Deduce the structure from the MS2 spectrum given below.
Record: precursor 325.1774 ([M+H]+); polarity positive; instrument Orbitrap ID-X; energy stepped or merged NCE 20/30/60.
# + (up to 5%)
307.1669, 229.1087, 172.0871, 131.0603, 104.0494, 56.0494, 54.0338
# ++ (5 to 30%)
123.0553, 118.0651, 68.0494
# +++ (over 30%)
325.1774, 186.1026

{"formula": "C17H20N6O", "smiles": "Cc1cc(C(=O)NCCc2nnc(-c3ccccc3)n2C)n(C)n1"}
